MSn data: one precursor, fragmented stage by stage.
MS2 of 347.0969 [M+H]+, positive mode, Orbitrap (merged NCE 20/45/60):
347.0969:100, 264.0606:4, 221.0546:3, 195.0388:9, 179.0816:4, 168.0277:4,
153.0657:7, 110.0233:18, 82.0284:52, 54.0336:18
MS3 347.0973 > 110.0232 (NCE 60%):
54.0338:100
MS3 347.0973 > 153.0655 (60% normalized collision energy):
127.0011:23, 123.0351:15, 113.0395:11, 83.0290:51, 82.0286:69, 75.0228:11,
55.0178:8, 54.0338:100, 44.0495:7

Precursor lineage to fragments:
C16H16FN4O2S+ -(C11H12FN3S)-> C5H4NO2+
C16H16FN4O2S+ -(C9H7FN2S)-> C7H9N2O2+
Question: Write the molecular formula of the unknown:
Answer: C16H15FN4O2S
Question: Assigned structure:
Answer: Cc1cc(C(=O)N2CCN(c3nc4ccc(F)cc4s3)CC2)no1
